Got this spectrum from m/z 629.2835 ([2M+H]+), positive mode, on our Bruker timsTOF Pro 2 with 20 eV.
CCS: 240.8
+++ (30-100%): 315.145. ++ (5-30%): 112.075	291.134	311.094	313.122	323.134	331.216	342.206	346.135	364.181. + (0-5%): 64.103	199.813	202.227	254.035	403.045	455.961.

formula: C16H18N4O3
fragments: 315.145 C16H19N4O3+
smiles: Cc1noc(C23CCCC2CN(C(=O)c2ccc(O)nc2)C3)n1
name: 5-[(3aR,6aR)-3a-(3-methyl-1,2,4-oxadiazol-5-yl)-octahydrocyclopenta[c]pyrrole-2-carbonyl]pyridin-2-ol
